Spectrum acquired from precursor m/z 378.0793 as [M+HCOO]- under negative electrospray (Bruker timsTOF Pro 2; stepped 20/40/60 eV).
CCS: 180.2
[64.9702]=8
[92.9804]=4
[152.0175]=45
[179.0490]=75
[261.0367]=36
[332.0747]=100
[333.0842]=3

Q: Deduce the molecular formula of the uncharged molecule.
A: C12H19N3O4S2
Q: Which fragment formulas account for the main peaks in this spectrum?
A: 332.0747 C12H18N3O4S2-, 179.0490 C5H11N2O3S-, 152.0175 C7H6NOS-
Q: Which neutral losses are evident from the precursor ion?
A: CH2O2 (formic acid from the adduct) to 332.0747
Q: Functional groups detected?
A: amide; sulfonamide; thiophene
Q: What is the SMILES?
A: CC(=O)NCc1ccc(S(=O)(=O)N(C)CC(=O)N(C)C)s1
